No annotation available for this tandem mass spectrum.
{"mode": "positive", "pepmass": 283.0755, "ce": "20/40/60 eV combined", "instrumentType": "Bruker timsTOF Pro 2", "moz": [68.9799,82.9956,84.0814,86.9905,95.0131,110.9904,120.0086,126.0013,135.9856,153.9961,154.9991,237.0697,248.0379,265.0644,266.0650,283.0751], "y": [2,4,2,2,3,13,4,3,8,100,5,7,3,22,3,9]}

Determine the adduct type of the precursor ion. [M+H]+
How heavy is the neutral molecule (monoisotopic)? 282.0674
Can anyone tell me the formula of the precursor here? C12H15N2O4S+
Losses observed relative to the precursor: H2O (water) to 265.0644
Are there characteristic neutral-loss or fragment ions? 84.0814 = tetrahydropyridinium (piperidine type)
What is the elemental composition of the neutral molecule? C12H14N2O4S
2D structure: NC(=O)c1csc(C(=O)N2CCCC(C(=O)O)C2)c1
